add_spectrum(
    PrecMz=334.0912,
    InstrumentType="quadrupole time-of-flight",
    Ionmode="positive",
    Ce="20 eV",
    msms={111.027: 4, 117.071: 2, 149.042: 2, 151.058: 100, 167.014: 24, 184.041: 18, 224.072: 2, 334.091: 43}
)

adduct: [M+H]+
candidate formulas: C17H16FNO3S (+1.3 ppm), C12H19F4NOS2 (-1.5 ppm), C9H15ClF3N5O3 (+7.1 ppm), C14H20FNO3S2 (-8.8 ppm), C9H17F2N3O6S (+9.9 ppm); 75 CHNOPSFCl formulas within 10 ppm
formula: C17H16FNO3S
smiles: c1(F)cc(C(=O)O)ccc1C(=O)N1CCc2sccc2C1CC
